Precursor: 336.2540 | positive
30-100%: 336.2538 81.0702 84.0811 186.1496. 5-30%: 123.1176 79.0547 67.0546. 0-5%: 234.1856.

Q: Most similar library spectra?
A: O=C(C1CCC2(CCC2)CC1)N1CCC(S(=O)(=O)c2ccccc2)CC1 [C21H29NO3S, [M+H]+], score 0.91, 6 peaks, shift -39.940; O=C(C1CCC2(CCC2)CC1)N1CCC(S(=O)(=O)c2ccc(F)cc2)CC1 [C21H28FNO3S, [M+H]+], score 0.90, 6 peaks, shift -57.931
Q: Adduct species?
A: [M+H]+
Q: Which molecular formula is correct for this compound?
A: C20H33NO3
Q: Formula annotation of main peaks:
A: 186.1496 C10H20NO2+, 123.1176 C9H15+, 84.0811 C5H10N+, 81.0702 C6H9+, 79.0547 C6H7+
Q: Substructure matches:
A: amide; piperidine
Q: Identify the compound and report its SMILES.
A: O=C(C1CCC2(CCC2)CC1)N1CCC(OCC2CCOC2)CC1
Q: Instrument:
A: Bruker timsTOF Pro 2
Q: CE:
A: stepped 20/40/60 eV
Q: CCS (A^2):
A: 185.8
